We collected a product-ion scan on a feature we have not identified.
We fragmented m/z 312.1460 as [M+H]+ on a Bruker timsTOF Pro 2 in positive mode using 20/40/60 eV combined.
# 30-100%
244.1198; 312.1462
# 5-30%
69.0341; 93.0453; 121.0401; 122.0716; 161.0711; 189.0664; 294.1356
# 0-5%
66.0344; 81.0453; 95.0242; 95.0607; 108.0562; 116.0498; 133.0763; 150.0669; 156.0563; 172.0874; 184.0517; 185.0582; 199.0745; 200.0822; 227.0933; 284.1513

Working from [M+H]+: M = 312.1460 - 1.0073 = 311.1387 Da.
Note: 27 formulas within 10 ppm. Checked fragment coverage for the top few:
C16H17N5O2 +1.6 ppm, 100%
C14H22N3O3P -3.7 ppm, 94%
C15H22ClN3O2 -4.3 ppm, 78%
C11H18ClN9 +4.4 ppm, 89%
C14H16F3N5 +9.5 ppm, 75%
Consensus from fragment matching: C16H17N5O2 (+1.6 ppm error, RDBE 11).
The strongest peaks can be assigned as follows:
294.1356 C16H16N5O+, loss of water (H2O)
244.1198 C12H14N5O+, loss of C4H4O
189.0664 C10H9N2O2+, loss of C6H9N3
121.0401 C6H5N2O+, loss of C10H13N3O
69.0341 C4H5O+, loss of C12H13N5O
Substructure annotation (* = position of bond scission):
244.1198 *Nc1cc(C(=O)N(C)Cc2ncccn2)ccn1
189.0664 *C(=O)c1ccnc(NC(=O)C2CC2)c1
69.0341 *C(=O)C1CC1
The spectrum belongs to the C16H17N5O2 compound CN(Cc1ncccn1)C(=O)c1ccnc(NC(=O)C2CC2)c1.
